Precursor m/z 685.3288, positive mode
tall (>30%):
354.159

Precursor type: [2M+Na]+. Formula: C18H22FN3O2. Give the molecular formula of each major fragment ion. 354.159 C18H22FN3NaO2+. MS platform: Bruker timsTOF Pro 2. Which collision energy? 20/40/60 eV combined. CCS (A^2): 249.6.
